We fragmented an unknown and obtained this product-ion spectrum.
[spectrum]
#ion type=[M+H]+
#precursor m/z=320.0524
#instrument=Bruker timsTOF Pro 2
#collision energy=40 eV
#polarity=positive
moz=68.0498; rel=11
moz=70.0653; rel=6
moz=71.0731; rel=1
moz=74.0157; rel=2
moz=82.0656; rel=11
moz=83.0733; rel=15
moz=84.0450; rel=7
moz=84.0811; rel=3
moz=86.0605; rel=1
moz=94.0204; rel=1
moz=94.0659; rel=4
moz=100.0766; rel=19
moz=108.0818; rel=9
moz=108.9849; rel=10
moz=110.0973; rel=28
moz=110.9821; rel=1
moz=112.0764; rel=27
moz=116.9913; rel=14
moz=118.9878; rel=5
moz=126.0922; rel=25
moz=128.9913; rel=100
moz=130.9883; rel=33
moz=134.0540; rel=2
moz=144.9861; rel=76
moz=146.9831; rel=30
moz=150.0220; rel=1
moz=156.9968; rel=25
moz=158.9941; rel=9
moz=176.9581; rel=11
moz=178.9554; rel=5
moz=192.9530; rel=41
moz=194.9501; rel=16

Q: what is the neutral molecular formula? C13H15ClFNO3S
Identify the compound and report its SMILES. C=CCOC1CCN(S(=O)(=O)c2c(F)cccc2Cl)C1
